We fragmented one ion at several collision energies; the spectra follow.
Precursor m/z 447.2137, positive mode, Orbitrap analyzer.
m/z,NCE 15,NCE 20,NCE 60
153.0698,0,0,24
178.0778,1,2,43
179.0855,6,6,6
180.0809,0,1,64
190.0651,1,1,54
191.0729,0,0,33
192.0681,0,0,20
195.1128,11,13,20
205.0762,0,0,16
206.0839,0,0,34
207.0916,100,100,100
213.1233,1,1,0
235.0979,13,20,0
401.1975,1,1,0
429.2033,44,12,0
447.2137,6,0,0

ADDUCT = [M+H]+
FORMULA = C24H26N6O3
SMILES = CCCc1nc(C(C)(C)O)c(C(=O)O)n1Cc1ccc(-c2ccccc2-c2nn[nH]n2)cc1
NAME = Olmesartan
